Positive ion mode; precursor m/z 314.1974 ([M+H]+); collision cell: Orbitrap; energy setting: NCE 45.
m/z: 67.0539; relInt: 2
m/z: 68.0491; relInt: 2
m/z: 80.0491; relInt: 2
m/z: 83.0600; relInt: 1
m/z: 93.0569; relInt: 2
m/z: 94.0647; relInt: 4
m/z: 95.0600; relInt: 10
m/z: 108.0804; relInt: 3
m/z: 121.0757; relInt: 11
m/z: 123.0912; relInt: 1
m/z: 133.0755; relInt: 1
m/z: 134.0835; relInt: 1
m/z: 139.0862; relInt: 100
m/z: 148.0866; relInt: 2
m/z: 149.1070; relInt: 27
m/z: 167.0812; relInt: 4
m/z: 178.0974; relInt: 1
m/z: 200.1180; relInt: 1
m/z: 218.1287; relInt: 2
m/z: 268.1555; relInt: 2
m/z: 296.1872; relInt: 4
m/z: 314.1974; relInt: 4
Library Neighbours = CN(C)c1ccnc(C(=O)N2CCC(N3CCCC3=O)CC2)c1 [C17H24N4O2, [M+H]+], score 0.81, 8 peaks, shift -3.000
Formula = C17H23N5O
Precursor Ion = C17H24N5O+
Smiles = CN(C)c1ccnc(C(=O)N2CCCCC2c2ccnn2C)c1
